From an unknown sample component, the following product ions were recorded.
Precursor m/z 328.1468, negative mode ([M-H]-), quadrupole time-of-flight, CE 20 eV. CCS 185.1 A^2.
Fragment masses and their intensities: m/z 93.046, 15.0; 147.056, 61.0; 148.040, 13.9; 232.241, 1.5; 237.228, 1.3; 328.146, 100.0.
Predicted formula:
C18H20FN3O2
Canonical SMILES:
CC(C)(C(=O)NCCC(=O)Nc1ccncc1)c1ccc(F)cc1
